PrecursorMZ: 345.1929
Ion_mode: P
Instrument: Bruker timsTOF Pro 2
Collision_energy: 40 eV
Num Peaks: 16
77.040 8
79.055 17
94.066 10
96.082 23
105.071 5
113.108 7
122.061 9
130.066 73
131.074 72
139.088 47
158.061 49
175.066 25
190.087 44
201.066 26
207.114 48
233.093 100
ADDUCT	[M+H]+
FORMULA	C18H24N4O3
NAME	methyl 6-({[({2-azabicyclo[2.1.1]hexan-1-yl}methyl)carbamoyl]amino}methyl)-2-cyclopropylpyridine-3-carboxylate
SMILES	COC(=O)c1ccc(CNC(=O)NCC23CC(CN2)C3)nc1C1CC1
